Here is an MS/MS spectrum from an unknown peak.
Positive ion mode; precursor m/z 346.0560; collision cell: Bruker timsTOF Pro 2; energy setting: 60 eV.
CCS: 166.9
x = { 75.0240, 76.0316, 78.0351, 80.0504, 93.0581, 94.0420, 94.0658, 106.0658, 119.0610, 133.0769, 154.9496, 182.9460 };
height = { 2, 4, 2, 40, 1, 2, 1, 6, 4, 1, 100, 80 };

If [M+H]+ is correct, the neutral compound is 346.0560 - 1.0073 = 345.0487 Da.
Elemental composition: C16H16BrN3O, +3.0 ppm, RDBE 10.
Fragment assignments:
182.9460 C7H4BrO+, loss of C9H13N3
154.9496 C6H4Br+, loss of C10H13N3O
119.0610 C7H7N2+, loss of C9H10BrNO
106.0658 C7H8N+, loss of C9H9BrN2O
80.0504 C5H6N+, loss of C11H11BrN2O
76.0316 C6H4+, loss of C10H13BrN3O
Which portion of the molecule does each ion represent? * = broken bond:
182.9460 *C(=O)c1ccccc1Br
154.9496 *c1ccccc1Br
106.0658 *CC(*)c1cccnc1
80.0504 *c1cccnc1
Conclusion: 1-(2-bromobenzoyl)-3-(pyridin-3-yl)piperazine, C16H16BrN3O, O=C(c1ccccc1Br)N1CCNC(c2cccnc2)C1.
